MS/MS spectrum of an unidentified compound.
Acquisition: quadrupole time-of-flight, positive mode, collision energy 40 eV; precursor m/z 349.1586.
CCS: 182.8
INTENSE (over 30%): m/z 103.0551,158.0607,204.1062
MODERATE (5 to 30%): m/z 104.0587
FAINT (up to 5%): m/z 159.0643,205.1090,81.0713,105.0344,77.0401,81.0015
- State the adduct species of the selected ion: [M+H]+
- Formula: C18H24N2O3S
- Can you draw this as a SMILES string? CN(Cc1ncc(-c2ccccc2)o1)C1CCCCC1S(C)(=O)=O
